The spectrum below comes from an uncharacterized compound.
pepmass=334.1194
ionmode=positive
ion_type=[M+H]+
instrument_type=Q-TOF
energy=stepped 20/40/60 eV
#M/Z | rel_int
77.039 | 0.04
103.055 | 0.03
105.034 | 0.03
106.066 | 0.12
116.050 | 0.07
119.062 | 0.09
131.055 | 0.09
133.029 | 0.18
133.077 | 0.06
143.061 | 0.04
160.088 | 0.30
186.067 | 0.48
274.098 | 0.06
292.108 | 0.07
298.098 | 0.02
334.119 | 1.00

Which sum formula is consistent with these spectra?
C19H15N3O3
Proposed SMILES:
O=C(CC1OC(=O)c2ccccc21)Nc1ccnn1-c1ccccc1
Annotated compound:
2-(3-oxo-1,3-dihydro-2-benzofuran-1-yl)-N-(1-phenyl-1H-pyrazol-5-yl)acetamide
